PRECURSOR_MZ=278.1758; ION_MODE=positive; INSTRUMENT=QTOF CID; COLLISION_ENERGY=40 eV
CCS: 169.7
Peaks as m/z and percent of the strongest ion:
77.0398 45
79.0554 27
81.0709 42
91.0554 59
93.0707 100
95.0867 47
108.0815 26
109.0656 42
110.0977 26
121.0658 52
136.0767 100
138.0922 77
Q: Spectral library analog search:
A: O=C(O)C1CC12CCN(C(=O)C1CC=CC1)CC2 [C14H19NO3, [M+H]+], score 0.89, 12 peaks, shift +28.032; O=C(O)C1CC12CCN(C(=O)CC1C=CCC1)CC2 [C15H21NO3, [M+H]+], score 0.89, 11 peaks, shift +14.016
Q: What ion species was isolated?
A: [M+H]+
Q: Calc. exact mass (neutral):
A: 277.1678
Q: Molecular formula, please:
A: C16H23NO3
Q: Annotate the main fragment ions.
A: 138.0922 C8H12NO+; 136.0767 C8H10NO+; 121.0658 C8H9O+; 93.0707 C7H9+; 91.0554 C7H7+
Q: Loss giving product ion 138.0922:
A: C8H12O2
Q: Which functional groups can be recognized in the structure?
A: carboxylic acid, amide, piperidine
Q: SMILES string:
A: O=C(O)C1CC12CCN(C(=O)CC1=CCCCC1)CC2
